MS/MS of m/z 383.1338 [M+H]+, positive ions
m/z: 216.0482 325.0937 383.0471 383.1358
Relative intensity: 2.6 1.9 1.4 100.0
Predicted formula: C20H19FN4OS. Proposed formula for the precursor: C20H20FN4OS+. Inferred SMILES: COCCn1c(SCc2ccccc2F)nnc1-c1c[nH]c2ccccc12. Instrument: Orbitrap ID-X. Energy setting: 20% (normalized).
